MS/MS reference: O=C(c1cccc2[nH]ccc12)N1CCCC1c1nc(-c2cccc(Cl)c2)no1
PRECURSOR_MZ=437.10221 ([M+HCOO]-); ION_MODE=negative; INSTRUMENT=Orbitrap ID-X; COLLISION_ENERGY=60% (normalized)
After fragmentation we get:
41.99800 32
44.99764 41
116.04988 41
141.04488 24
147.05545 12
160.03970 19
198.02979 78
209.07085 29
211.08656 66
238.09802 12
239.08118 32
254.09236 100
